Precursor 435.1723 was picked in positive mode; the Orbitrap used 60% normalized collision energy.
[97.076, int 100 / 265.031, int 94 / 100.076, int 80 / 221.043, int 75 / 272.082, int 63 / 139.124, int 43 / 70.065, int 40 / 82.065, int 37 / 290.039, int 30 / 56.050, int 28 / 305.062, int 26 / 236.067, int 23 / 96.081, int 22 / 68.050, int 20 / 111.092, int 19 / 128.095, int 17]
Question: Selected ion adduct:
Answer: [M+H]+
Question: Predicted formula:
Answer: C23H25F3N2OS
Question: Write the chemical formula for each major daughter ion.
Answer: 272.082 C17H11F3+, 265.031 C14H8F3S+, 139.124 C8H15N2+, 100.076 C5H10NO+, 97.076 C5H9N2+
Question: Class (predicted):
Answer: Organoheterocyclic compounds > Benzothiopyrans > 1-benzothiopyrans
Question: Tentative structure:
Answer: OCCN1CCN(CCC=C2c3ccccc3Sc3ccc(C(F)(F)F)cc32)CC1
Question: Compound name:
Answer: Flupenthixol
